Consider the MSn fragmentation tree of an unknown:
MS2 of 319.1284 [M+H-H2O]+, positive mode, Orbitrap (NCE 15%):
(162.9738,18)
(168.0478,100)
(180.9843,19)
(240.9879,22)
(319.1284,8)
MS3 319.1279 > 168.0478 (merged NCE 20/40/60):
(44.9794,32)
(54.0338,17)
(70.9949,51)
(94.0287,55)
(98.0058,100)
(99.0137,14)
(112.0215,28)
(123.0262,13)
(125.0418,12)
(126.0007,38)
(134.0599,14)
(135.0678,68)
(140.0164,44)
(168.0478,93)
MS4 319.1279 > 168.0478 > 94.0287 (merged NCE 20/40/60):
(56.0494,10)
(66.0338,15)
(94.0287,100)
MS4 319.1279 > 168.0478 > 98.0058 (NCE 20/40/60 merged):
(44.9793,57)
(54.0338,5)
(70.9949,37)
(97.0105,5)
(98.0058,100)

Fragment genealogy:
C17H20FN2OS+ -(C9H10FN)-> C8H10NOS+ -(C4H6O)-> C4H4NS+
- Elemental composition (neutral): C17H21FN2O2S
- Resolved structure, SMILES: CC(O)(CNCc1cnc(C2CCCO2)s1)c1ccc(F)cc1
